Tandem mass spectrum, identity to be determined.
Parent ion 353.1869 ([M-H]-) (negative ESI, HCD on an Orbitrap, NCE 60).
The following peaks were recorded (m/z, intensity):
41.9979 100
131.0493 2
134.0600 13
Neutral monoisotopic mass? 354.1943. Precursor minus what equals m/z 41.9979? C20H25NO2. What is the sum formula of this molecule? C21H26N2O3. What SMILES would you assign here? COCCCNC(=O)C(Cc1ccccc1)NC(=O)c1ccc(C)cc1.
